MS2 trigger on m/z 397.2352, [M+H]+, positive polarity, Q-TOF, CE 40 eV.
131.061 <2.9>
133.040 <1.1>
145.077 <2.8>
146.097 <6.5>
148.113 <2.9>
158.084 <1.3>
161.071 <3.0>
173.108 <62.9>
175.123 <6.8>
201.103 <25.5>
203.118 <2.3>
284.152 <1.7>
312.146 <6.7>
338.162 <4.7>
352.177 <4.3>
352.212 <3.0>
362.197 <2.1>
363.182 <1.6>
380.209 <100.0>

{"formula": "C21H28N6O2", "precursor_ion": "C21H29N6O2+", "smiles": "CC1CCCN(c2cc(C(=O)NCC3CCn4ncc(C(N)=O)c4C3)ccn2)C1"}
